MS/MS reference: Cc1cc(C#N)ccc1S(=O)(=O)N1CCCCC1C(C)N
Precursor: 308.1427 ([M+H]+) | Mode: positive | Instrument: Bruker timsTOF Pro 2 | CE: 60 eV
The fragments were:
- S (over 30%): 89.039 116.050 110.097
- M (5 to 30%): 84.081 82.066 96.082
- W (up to 5%): 80.050 81.057 112.112
